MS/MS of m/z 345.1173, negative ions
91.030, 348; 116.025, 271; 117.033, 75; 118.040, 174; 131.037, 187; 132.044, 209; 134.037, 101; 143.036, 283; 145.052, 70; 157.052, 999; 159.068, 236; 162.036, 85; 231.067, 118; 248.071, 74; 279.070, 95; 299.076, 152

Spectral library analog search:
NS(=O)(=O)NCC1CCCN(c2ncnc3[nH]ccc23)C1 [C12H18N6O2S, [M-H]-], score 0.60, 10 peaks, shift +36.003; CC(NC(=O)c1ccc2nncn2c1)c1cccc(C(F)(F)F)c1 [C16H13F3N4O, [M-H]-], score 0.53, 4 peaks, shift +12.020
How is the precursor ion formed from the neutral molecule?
[M-H]-
Formulas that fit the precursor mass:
C17H16F2N4O2 (+1.3 ppm), C13H24F2O6S (-4.6 ppm), C13H22ClF3N2O3 (-7.3 ppm); 82 CHNOPSFCl formulas within 10 ppm
Determine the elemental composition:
C17H16F2N4O2
What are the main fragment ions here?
299.076 C15H9F2N4O-, 231.067 C14H7N4-, 162.036 C9H5FNO-, 159.068 C8H7N4-, 157.052 C8H5N4-, 143.036 C7H3N4-, 118.040 C6H4N3-, 116.025 C6H2N3-
What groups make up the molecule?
benzene ring; morpholine; pyrimidine
Putative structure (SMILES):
FC(F)Oc1ccc(C2CN(c3ncnc4[nH]ccc34)CCO2)cc1
Which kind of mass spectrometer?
Bruker timsTOF Pro 2
Which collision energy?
60 eV
Collision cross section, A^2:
183.2
